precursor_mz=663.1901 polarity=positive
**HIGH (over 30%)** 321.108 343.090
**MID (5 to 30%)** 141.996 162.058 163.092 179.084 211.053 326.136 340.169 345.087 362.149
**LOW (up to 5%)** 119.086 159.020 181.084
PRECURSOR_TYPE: [2M+Na]+
Computed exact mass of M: 320.0995
Which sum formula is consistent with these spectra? C16H17FN2O2S
What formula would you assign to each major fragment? 211.053 C9H11N2O2S+, 141.996 C5H4NO2S+
Compound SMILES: s1cc(C(=O)N2CCCC2c2ccc(F)cc2C)nc1CO
MS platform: Bruker timsTOF Pro 2
Energy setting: stepped 20/40/60 eV
CCS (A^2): 244.2
